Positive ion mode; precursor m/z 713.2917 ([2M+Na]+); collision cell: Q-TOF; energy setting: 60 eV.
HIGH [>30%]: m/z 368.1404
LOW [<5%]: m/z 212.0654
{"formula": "C18H23N3O2S", "rdbe": "9"}
